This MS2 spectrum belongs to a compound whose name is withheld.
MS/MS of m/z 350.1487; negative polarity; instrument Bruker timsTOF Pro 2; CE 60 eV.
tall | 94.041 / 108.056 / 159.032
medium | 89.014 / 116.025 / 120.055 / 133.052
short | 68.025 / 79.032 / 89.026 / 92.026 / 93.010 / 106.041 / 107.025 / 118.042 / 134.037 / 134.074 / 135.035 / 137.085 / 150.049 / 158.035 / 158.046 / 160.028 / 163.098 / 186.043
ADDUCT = [M-H]-
FORMULA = C16H17N9O
SMILES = O=C(Nc1cccnc1-n1cncn1)N1CCN(c2cnccn2)CC1
